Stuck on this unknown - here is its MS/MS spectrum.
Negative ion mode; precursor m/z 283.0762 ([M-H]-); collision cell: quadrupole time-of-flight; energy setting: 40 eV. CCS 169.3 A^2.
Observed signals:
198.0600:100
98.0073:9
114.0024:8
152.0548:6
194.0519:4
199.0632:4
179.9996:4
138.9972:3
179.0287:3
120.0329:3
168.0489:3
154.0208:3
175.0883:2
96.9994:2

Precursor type [M-H]-; M(neutral) = 283.0762 + 1.0073 = 284.0835 Da.
Formula: C12H16N2O4S, +1.4 ppm, RDBE 6 (one of 43 candidates at 10 ppm).
MS2 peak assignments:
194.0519 C9H10N2OS-, loss of C3H5O3
179.9996 C7H4N2O2S-, loss of C5H11O2
179.0287 C8H7N2OS-, loss of C4H8O3
138.9972 C5H3N2OS-, loss of C7H12O3
114.0024 C4H4NOS-, loss of C8H11NO3
98.0073 C4H4NS-, loss of C8H11NO4
Fragment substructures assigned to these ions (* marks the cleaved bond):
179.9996 *C(=O)CN(*)C(=O)c1csc(C)n1
138.9972 *N(*)C(=O)c1csc(C)n1
114.0024 *C(=O)c1csc(*)n1
98.0073 *c1csc(C)n1
Taken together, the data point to Cc1nc(C(=O)N(CC(=O)O)C2CCOCC2)cs1 (C12H16N2O4S).
